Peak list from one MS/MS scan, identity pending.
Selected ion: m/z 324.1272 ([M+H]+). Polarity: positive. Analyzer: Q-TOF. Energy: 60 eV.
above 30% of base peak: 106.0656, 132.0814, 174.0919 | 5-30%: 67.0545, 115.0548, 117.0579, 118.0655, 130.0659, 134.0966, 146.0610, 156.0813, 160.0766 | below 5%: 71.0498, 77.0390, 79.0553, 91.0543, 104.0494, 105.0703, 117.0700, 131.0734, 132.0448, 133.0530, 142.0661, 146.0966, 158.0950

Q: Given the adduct [M+H]+, what is the neutral mass? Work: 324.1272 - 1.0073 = 323.1199 Da.
Mass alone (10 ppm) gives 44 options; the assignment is C16H21NO4S, error +2.5 ppm, RDBE 7.
Here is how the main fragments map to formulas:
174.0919 C11H12NO+, loss of C5H10O3S
160.0766 C10H10NO+, loss of C6H12O3S
134.0966 C9H12N+, loss of C7H10O4S
132.0814 C9H10N+, loss of C7H12O4S
118.0655 C8H8N+, loss of C8H14O4S
117.0579 C8H7N+, loss of C8H15O4S
106.0656 C7H8N+, loss of C9H14O4S
Substructures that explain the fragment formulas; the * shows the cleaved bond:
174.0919 *CC(=O)N1CCCc2ccccc21
160.0766 *C(=O)N1CCCc2ccccc21
134.0966 *N1CCCc2ccccc21
132.0814 *N1CCCc2ccccc21
It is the C16H21NO4S compound drawn as O=C(CS(=O)(=O)CC1CCCO1)N1CCCc2ccccc21.
